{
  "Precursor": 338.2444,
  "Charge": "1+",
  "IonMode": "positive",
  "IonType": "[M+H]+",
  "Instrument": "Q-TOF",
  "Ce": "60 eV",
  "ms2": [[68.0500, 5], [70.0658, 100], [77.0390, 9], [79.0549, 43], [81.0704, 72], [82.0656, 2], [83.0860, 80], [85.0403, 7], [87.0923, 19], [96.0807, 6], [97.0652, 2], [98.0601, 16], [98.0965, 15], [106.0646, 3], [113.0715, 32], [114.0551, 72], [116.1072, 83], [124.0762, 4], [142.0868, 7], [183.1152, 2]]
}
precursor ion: C18H32N3O3+
fragments: 116.1072 C6H14NO+, 114.0551 C5H8NO2+, 113.0715 C5H9N2O+, 87.0923 C4H11N2+, 83.0860 C6H11+, 81.0704 C6H9+, 79.0549 C6H7+, 70.0658 C4H8N+
formula: C18H31N3O3
smiles: N1(C(=O)NC2CCN(C(=O)C3CCCCC3)C2)CCCC1CCO
